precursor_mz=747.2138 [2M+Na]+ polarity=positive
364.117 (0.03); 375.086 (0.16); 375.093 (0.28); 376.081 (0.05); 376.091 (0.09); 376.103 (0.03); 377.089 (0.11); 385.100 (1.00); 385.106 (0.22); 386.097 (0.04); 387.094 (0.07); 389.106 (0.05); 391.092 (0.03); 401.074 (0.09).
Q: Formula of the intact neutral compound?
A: C15H20F2N2O4S
Q: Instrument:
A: Bruker timsTOF Pro 2
Q: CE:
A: 20 eV
Q: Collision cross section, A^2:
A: 255.0
